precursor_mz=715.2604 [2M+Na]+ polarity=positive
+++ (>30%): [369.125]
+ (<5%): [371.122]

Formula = C18H22N2O3S
Precursor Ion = C36H44N4NaO6S2+
Instrument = Bruker timsTOF Pro 2
Collision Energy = 60 eV
Ccs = 258.1
